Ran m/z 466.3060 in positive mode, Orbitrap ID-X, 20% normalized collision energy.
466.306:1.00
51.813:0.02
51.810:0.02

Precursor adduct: [M+H]+. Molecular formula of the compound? C28H39N3O3.
